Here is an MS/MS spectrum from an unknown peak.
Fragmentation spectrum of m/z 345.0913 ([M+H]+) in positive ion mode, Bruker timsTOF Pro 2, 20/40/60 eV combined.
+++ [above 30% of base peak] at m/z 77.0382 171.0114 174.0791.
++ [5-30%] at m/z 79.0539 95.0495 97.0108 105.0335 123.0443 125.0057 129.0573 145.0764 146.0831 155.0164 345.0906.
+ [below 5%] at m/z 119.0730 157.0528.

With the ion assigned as [M+H]+, the free molecule has mass 345.0913 - 1.0073 = 344.0840.
Neutral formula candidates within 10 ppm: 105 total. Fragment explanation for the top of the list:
C14H17FN2O5S -0.6 ppm, 97%
C10H16N8O2S2 +0.8 ppm, 97%
C12H11F3N6O3 -1.3 ppm, 89%
C17H16N2O4S +2.7 ppm, 97%
C15H13FN6OS -4.5 ppm, 94%
Coverage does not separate C17H16N2O4S from C10H16N8O2S2; the formula is C17H16N2O4S (+2.7 ppm, RDBE 11).
Assigned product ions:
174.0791 C10H10N2O+, loss of C7H7O3S
171.0114 C7H7O3S+, loss of C10H10N2O
155.0164 C7H7O2S+, loss of C10H10N2O2
145.0764 C9H9N2+, loss of C8H8O4S
105.0335 C7H5O+, loss of C10H12N2O3S
79.0539 C6H7+, loss of C11H10N2O4S
77.0382 C6H5+, loss of C11H12N2O4S; phenyl
Give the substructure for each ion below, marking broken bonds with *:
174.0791 *Nc1c(C)noc1-c1ccccc1
171.0114 *S(=O)(=O)c1ccccc1OC
105.0335 *c1ccccc1OC
79.0539 *c1ccccc1
Best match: COc1ccccc1S(=O)(=O)Nc1c(C)noc1-c1ccccc1 [C17H16N2O4S]
